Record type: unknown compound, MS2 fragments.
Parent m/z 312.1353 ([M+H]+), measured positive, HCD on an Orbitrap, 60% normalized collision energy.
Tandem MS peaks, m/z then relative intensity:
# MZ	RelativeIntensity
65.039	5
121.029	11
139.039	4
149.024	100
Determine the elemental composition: C17H17N3O3
Which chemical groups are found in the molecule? amide, aniline nitrogen, benzene ring, pyridine, pyrrolidine
What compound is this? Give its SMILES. c1ncccc1NC1CCN(C(=O)c2ccc3c(c2)OCO3)C1
